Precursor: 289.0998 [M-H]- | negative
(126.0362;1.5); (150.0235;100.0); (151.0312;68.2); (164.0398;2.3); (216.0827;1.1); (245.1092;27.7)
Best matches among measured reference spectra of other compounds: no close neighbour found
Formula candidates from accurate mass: C8H21ClFN4O2P (-1.4 ppm), C15H15FN2O3 (+1.4 ppm), C10H18N4O4S (+7.6 ppm), C10H21F3N2S2 (-9.5 ppm); 41 CHNOPSFCl formulas within 10 ppm
What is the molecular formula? C15H15FN2O3
Formula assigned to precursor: C15H14FN2O3-
Peak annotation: 245.1092 C14H14FN2O-; 151.0312 C7H4FN2O-; 150.0235 C7H3FN2O-
Please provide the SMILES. c1c(F)ccc2oc(N3CC4CCCC4(C(=O)O)C3)nc12
Which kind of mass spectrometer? Bruker timsTOF Pro 2
Collision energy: 40 eV
Collision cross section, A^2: 183.8
